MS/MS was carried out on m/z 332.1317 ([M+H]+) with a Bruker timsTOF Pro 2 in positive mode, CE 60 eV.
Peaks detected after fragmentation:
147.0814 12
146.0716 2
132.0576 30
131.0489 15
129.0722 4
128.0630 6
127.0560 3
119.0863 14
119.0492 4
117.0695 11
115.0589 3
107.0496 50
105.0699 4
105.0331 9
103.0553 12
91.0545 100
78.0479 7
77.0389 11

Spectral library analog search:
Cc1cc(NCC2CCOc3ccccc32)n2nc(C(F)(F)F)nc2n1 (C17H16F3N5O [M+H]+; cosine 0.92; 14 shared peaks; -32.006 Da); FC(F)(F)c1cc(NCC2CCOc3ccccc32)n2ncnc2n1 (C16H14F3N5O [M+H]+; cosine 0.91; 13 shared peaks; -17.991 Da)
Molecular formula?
C18H21NO3S
Write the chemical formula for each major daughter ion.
132.0576 C9H8O+; 131.0489 C9H7O+; 119.0863 C9H11+; 107.0496 C7H7O+; 91.0545 C7H7+
Predicted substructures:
sulfonamide, benzene ring
Structure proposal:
Cc1ccc(S(=O)(=O)NCC2CCOc3ccccc32)cc1C
